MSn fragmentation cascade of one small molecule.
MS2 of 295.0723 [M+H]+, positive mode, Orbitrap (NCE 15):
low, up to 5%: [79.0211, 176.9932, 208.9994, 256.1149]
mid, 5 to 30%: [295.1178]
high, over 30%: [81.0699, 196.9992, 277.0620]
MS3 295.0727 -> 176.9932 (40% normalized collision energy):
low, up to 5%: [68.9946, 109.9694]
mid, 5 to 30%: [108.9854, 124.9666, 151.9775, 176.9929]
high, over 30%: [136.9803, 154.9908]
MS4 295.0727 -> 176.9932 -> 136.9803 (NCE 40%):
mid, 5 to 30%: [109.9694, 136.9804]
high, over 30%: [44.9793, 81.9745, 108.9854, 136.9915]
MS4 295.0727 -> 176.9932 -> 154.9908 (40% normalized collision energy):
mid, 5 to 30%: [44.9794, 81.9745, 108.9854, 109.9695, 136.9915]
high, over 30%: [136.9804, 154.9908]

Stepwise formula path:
C11H14F3N2O2S+ -(C6H11FO)-> C5H3F2N2OS+ -(F2H2)-> C5HN2OS+
Formula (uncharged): C11H13F3N2O2S
Compound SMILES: O=C(NCC1(O)CCCC1)c1ncsc1C(F)(F)F
What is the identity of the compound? N-[(1-hydroxycyclopentyl)methyl]-5-(trifluoromethyl)-1,3-thiazole-4-carboxamide
